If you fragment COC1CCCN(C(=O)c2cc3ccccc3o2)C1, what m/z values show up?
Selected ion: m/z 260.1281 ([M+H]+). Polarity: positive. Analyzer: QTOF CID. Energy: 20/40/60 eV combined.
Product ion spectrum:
strong (>30%): 145.0293 89.0390 228.1026
medium (5-30%): 260.1293
Ion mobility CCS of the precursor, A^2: 157.3
